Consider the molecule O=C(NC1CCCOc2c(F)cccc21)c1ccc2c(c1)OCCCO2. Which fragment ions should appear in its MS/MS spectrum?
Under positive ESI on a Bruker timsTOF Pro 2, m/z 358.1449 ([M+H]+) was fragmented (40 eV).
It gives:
(93.034, 11.0) (95.049, 8.2) (109.029, 5.3) (109.045, 22.6) (115.054, 5.8) (117.070, 27.6)
(123.044, 12.5) (125.040, 17.3) (127.054, 3.8) (137.076, 8.1) (145.065, 29.6) (150.048, 6.5)
(151.076, 53.3) (165.072, 100.0) (177.055, 17.0) (194.082, 24.3)
